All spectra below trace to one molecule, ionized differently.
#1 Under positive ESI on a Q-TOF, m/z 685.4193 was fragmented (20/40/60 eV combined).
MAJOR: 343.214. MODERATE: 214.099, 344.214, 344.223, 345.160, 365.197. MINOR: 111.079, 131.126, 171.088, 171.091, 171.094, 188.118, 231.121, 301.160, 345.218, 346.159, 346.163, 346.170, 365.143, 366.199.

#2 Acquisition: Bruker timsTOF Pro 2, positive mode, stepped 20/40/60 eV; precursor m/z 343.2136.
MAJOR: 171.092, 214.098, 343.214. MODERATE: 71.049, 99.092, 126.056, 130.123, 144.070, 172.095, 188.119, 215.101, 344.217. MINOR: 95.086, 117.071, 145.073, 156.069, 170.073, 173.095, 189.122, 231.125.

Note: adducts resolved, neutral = 342.2060 from 685.4193 as [2M+H]+, 342.2063 from 343.2136 as [M+H]+.
1. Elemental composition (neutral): C19H26N4O2
2. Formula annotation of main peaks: from the [2M+H]+ precursor, 343.214 C19H27N4O2+, 214.099 C12H12N3O+, 188.118 C11H14N3+, 171.091 C11H11N2+
3. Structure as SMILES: CC(CC1CCCO1)NC(=O)NC(C)c1cccc(-n2ccnc2)c1
4. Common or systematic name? 1-{1-[3-(1H-imidazol-1-yl)phenyl]ethyl}-3-[1-(oxolan-2-yl)propan-2-yl]urea
